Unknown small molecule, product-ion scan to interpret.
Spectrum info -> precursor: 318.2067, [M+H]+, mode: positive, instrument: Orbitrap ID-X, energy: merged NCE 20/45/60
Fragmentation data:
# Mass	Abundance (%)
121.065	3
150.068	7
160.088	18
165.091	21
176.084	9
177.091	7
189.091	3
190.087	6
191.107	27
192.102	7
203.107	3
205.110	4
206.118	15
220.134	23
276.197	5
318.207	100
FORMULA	C19H27NO3
GROUPS	ketone; methoxy; tertiary amine; benzene ring
SMILES	COc1cc2c(cc1OC)C1CC(=O)C(CC(C)C)CN1CC2
